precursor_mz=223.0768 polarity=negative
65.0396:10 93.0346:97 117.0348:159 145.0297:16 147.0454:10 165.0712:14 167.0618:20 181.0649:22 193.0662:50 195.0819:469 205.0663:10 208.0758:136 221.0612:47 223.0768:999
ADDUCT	[M-H]-
NEUTRAL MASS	224.0837
FORMULA	C15H12O2
NEUTRAL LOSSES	CO (carbon monoxide) to 195.0819
SMILES	O=C(C=Cc1ccccc1)c1ccccc1O
NAME	2'-Hydroxychalcone
INSTRUMENT	Orbitrap ID-X
COLLISION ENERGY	NCE 20/45/60 merged
